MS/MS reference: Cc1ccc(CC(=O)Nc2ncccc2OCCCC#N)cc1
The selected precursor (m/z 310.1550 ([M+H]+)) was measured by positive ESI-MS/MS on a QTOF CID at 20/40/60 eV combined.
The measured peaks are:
77.0384, 6 / 79.0539, 7 / 82.0525, 4 / 93.0451, 8 / 94.0290, 7 / 103.0545, 5 / 105.0701, 57 / 110.0478, 26 / 111.0557, 63 / 178.0981, 79 / 292.1449, 6 / 310.1558, 100
CCS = 172.7
